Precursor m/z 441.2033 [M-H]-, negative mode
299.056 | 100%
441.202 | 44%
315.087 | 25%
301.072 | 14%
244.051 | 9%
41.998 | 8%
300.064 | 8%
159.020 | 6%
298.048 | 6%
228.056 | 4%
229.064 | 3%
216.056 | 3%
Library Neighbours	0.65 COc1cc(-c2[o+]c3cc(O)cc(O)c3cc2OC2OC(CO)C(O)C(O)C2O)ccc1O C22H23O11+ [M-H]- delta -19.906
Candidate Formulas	C23H36FO3PS (-0.2 ppm), C25H26N6O2 (-2.6 ppm), C18H31N6O5P (+2.8 ppm), C23H35ClO6 (-3.7 ppm), C19H32Cl2N8 (-4.8 ppm); 69 CHNOPSFCl formulas within 5 ppm
Formula	C25H26N6O2
Groups	methoxy, tertiary amine, aniline nitrogen, urea, benzene ring, pyrrolidine, pyrimidine
Smiles	C#Cc1cccc(Nc2ncnc3cc(OC)c(NC(=O)N4CC5CCN(C)C5C4)cc23)c1
Name	Theliatinib
Instrument	Orbitrap ID-X, MSn scans merged into one pseudo-MS2
Collision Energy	NCE 20/40/45/60 merged
